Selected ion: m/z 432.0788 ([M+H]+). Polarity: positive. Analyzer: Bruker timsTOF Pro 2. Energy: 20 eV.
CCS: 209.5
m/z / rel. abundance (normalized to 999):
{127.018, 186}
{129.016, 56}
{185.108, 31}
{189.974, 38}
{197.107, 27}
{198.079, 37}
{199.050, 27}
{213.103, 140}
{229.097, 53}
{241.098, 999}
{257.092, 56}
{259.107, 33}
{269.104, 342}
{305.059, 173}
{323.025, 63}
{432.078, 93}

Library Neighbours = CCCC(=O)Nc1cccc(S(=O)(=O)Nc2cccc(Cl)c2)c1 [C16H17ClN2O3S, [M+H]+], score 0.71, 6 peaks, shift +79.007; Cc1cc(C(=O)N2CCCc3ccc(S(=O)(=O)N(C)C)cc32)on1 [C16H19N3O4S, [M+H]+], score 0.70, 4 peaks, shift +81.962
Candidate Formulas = C20H18ClN3O4S (+2.0 ppm), C15H19Cl2N7O2S (+4.0 ppm), C14H19F2NO10S (+4.1 ppm); 288 CHNOPSFCl formulas within 10 ppm
Formula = C20H18ClN3O4S
Fragments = 323.025 C14H12ClN2O3S+; 305.059 C14H13N2O4S+; 241.098 C14H13N2O2+; 229.097 C13H13N2O2+; 213.103 C13H13N2O+; 189.974 C6H5ClNO2S+; 185.108 C12H13N2+
Smiles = Cc1ccc(NC(=O)c2cc(C3CC3)on2)cc1S(=O)(=O)Nc1ccccc1Cl
